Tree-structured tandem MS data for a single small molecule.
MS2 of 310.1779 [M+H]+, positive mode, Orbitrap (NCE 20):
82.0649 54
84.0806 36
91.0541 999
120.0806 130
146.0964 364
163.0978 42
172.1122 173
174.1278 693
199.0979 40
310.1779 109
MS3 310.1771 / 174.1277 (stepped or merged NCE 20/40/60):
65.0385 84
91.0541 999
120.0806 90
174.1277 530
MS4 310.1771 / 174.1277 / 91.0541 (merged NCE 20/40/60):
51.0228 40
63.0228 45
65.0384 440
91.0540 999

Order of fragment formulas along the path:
C16H20N7+, minus C4H4N6 gives C12H16N+, minus C5H9N gives C7H7+
Empirical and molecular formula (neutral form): C16H19N7
Identify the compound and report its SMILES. n1c(NC2CCN(Cc3ccccc3)CC2)ccc2nnnn12
